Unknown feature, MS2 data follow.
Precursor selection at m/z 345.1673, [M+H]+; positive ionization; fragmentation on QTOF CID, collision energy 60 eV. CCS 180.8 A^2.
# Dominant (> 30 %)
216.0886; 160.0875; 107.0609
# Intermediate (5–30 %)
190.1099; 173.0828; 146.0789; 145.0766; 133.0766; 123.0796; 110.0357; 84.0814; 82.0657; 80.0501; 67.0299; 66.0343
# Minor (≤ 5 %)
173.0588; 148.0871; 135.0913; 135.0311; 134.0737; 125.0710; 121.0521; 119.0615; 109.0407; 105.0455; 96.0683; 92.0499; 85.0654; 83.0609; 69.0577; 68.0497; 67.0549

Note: [M+H]+ assumed; M = 345.1673 - 1.0073 = 344.1600 Da.
For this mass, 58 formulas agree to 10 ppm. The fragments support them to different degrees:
C16H20N6O3 +1.0 ppm, 96%
C14H22F2N6S +1.6 ppm, 85%
C11H21ClN10O +3.5 ppm, 86%
C10H21N10O2P +4.0 ppm, 90%
C14H17FN10 -6.2 ppm, 91%
Note: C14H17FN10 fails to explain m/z 110.0357, but C16H20N6O3 accounts for it as C4H4N3O+.
Consensus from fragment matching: C16H20N6O3 (+1.0 ppm error, RDBE 10).
Peak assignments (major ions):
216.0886 C10H10N5O+, loss of C6H11NO2
173.0828 C9H9N4+, loss of C7H12N2O3
107.0609 C6H7N2+, loss of C10H14N4O3
84.0814 C5H10N+, loss of C11H11N5O3
82.0657 C5H8N+, loss of C11H13N5O3
80.0501 C5H6N+, loss of C11H15N5O3
67.0299 C3H3N2+, loss of C13H18N4O3
Taken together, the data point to Cc1cc(C)nc(-n2nccc2NC(=O)N2CCC(C)(C(=O)O)C2)n1 (C16H20N6O3).
